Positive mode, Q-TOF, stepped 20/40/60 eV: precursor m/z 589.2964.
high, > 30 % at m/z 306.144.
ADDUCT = [2M+Na]+
NEUTRAL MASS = 283.1532
FORMULA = C13H21N3O4
PRECURSOR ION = C26H42N6NaO8+
